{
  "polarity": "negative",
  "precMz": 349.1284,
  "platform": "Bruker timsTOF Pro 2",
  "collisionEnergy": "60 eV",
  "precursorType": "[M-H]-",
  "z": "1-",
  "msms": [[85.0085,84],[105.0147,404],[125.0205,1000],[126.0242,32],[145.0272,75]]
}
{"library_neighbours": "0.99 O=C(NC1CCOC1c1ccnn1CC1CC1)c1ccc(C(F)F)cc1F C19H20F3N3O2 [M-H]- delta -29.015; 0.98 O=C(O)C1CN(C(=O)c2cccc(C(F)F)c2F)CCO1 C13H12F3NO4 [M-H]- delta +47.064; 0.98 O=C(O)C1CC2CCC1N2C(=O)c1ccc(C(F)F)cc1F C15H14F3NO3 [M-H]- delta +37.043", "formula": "C17H17F3N4O", "smiles": "O=C(NCC1CCCN1c1cccnn1)c1cccc(C(F)F)c1F", "name": "3-(difluoromethyl)-2-fluoro-N-{[1-(pyridazin-3-yl)pyrrolidin-2-yl]methyl}benzamide"}
